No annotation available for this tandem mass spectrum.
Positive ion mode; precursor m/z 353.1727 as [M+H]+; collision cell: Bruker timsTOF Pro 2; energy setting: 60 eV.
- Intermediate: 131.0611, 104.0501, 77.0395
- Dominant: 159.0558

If [M+H]+ is correct, the neutral compound is 353.1727 - 1.0073 = 352.1654 Da.
Elemental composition C18H20N6O2 (+1.8 ppm, RDBE 12), picked from 58 formulas within 10 ppm.
Fragments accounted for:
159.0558 C9H7N2O+, loss of C9H14N4O
131.0611 C8H7N2+, loss of C10H14N4O2
104.0501 C7H6N+, loss of C11H15N5O2
Rough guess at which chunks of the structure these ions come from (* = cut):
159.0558 *C(=O)c1cnn2ccc(C)cc12
131.0611 *c1cnn2ccc(C)cc12
What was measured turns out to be Cc1ccn2ncc(C(=O)NC3CCC(=O)NC3c3ccnn3C)c2c1, i.e. C18H20N6O2.
